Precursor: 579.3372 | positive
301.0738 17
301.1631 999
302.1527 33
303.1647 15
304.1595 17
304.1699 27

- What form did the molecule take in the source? [2M+Na]+
- What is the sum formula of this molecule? C14H22N4O2
- Instrument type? Bruker timsTOF Pro 2
- CE: 60 eV
- CCS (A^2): 240.2
